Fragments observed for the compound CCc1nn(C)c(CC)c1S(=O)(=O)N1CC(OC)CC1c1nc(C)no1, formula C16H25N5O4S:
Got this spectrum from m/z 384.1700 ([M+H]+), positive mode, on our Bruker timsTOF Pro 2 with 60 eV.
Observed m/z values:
[109.0765 1.00, 137.1080 0.74, 201.0699 0.37, 122.0840 0.36, 70.0656 0.23, 155.0644 0.20, 121.0765 0.19, 107.0607 0.15]
